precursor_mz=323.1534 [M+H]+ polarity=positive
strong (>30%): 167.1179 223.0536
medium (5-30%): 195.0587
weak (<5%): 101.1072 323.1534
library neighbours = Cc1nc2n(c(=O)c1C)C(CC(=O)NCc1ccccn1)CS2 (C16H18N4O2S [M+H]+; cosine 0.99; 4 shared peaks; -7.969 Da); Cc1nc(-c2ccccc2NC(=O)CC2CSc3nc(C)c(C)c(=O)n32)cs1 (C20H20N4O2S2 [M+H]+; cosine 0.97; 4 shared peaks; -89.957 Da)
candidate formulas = C15H22N4O2S (-0.7 ppm), C12H20F2N4O4 (+2.7 ppm), C10H22F4N4OS (+3.3 ppm); 16 CHNOPSFCl formulas within 5 ppm
formula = C15H22N4O2S
fragments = 223.0536 C10H11N2O2S+; 195.0587 C9H11N2OS+; 167.1179 C9H15N2O+
groups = amide; tertiary amine; thioether; piperazine; pyrimidine
smiles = Cc1nc2n(c(=O)c1C)C(CC(=O)N1CCN(C)CC1)CS2
instrument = Orbitrap ID-X
collision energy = NCE 30
